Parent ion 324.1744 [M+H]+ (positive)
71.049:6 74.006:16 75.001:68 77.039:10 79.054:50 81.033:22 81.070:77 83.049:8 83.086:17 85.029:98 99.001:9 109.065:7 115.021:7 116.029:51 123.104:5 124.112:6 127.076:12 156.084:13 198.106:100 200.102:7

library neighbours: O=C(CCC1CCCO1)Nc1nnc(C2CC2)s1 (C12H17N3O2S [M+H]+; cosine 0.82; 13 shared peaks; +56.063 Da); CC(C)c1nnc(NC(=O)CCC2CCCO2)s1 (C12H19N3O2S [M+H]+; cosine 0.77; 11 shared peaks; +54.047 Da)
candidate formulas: C16H25N3O2S (+1.2 ppm), C18H26ClNO2 (+5.9 ppm), C8H21F4N7O2 (-6.7 ppm), C16H22FN3O3 (+8.1 ppm); 27 CHNOPSFCl formulas within 10 ppm
formula: C16H25N3O2S
smiles: O=C(CCC1CCCO1)Nc1nnc(CC2CCCCC2)s1
name: N-[5-(cyclohexylmethyl)-1,3,4-thiadiazol-2-yl]-3-(oxolan-2-yl)propanamide
instrument: Bruker timsTOF Pro 2
collision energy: 60 eV
ccs: 181.5
